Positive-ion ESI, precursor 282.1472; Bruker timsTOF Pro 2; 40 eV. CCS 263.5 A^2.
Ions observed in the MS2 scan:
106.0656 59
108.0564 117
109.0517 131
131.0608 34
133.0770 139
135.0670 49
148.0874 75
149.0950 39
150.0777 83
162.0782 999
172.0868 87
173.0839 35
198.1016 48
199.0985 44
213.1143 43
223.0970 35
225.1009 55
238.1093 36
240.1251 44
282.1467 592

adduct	[M+H]+
formula	C14H15N7
smiles	c1(C)cc(N2CCc3cnc(C)nc3C2)n2ncnc2n1
